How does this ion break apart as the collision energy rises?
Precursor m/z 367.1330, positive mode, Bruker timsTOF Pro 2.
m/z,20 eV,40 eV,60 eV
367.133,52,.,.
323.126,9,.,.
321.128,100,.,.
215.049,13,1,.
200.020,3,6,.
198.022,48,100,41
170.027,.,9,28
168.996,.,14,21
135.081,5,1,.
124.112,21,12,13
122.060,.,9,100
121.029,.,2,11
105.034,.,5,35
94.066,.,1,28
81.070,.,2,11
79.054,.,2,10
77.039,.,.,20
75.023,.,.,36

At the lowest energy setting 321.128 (C16H21N2O3S+) is the base peak; at the highest, 122.060 (C7H8NO+) is.
Question: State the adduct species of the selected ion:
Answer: [M+H]+
Question: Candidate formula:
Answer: C17H22N2O5S
Question: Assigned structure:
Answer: CNS(=O)(=O)c1cccc(C(=O)N2C(C(=O)O)CC3CCCCC32)c1
